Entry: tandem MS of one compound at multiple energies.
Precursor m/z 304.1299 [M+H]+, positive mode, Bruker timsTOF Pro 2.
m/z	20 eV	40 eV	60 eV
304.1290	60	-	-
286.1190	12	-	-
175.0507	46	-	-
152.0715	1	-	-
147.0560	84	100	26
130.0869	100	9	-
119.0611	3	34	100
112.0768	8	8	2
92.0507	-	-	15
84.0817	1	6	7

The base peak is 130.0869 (C6H12NO2+) when the collision energy is low and 119.0611 (C7H7N2+) when it is high.
Key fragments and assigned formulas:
286.1190 C15H16N3O3+, 175.0507 C9H7N2O2+, 147.0560 C8H7N2O+, 130.0869 C6H12NO2+, 119.0611 C7H7N2+, 92.0507 C6H6N+
Q: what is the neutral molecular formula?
C15H17N3O4
Translate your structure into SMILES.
O=C(O)C1CCCN(C(=O)Cn2c(=O)[nH]c3ccccc32)C1
Proper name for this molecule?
1-[2-(2-oxo-2,3-dihydro-1H-1,3-benzodiazol-1-yl)acetyl]piperidine-3-carboxylic acid
